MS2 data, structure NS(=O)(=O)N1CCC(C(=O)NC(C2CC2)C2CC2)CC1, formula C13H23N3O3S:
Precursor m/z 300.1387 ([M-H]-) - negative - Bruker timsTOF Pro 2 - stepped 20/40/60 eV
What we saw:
221.1662	100
300.1393	86
77.9665	41
219.1506	7
127.0873	6
94.9920	2
Collision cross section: 169.0
